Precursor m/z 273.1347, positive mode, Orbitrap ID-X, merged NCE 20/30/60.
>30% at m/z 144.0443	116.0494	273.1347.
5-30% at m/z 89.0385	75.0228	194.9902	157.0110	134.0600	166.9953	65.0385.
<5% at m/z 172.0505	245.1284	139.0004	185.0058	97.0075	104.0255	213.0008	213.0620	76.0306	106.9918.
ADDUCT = [M+H]+
NEUTRAL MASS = 272.1273
PRECURSOR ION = C14H17N4O2+
FORMULA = C14H16N4O2
GROUPS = amide; methoxy; benzene ring; pyrrolidine
NAME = 1-{3-[(3R)-3-methoxypyrrolidine-1-carbonyl]phenyl}-1H-1,2,3-triazole
SMILES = COC1CCN(C(=O)c2cccc(-n3ccnn3)c2)C1
